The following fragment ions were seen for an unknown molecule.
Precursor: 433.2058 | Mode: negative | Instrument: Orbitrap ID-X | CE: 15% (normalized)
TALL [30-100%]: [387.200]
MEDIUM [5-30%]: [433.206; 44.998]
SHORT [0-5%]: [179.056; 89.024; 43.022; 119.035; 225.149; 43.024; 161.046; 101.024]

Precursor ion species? [M+HCOO]-
What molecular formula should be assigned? C19H32O8
Functional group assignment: ketone, alcohol, glycoside
Top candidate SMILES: C(CC(C)OC1OC(CO)C(O)C(O)C1O)C1(O)C(C)=CC(=O)CC1(C)C
Identify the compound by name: icariside B5
